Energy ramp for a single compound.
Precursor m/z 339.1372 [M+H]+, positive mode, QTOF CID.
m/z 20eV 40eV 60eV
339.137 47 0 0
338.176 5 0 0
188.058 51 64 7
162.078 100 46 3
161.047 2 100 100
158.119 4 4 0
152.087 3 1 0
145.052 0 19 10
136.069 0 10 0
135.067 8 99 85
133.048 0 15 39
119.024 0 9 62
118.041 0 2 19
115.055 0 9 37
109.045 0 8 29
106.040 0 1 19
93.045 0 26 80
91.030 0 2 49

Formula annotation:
C17H15FN6O
What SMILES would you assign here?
O=C(Nc1cccnc1-n1cncn1)NC1CC1c1ccc(F)cc1
Common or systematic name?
3-[(1R,2S)-2-(4-fluorophenyl)cyclopropyl]-1-[2-(1H-1,2,4-triazol-1-yl)pyridin-3-yl]urea
